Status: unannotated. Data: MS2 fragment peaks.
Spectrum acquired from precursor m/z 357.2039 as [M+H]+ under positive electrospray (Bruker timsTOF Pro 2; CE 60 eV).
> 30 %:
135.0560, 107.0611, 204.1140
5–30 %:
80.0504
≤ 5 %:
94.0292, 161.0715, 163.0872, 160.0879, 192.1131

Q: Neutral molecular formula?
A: C18H24N6O2
Q: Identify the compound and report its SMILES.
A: Cc1ncc(C(=O)N2CCCN(Cc3noc(C4CC4)n3)CC2)c(C)n1
